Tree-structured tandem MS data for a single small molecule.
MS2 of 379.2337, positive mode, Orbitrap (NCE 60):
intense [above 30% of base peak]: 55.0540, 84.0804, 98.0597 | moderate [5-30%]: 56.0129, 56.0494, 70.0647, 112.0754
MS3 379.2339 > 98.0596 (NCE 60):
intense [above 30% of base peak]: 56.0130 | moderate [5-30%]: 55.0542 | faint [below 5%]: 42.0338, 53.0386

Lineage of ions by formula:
C19H31N4O4+ -(C14H23N3O3)-> C5H8NO+
Q: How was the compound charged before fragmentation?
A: [M+H]+
Q: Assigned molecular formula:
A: C19H30N4O4
Q: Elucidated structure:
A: COCC1(c2noc(C3CCN(C(=O)N4CCCC4)CC3)n2)CCOCC1
